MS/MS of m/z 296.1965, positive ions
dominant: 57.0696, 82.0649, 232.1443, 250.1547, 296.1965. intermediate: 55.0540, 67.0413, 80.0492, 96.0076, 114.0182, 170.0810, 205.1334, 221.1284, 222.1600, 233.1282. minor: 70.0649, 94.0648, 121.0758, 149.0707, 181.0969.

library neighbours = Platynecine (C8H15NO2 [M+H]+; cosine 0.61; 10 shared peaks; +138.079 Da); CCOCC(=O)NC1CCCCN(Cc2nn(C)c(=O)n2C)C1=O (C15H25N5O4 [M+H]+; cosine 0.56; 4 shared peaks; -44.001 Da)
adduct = [M+H]+
formula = C15H25N3O3
precursor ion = C15H26N3O3+
fragments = 232.1443 C13H18N3O+, 82.0649 C5H8N+, 57.0696 C4H9+
diagnostic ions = 57.0696 = butyl cation
smiles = CCOC1CN(C(=O)c2coc(C(C)(C)C)n2)CC1CN
instrument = Orbitrap ID-X
collision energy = merged NCE 20/30/60
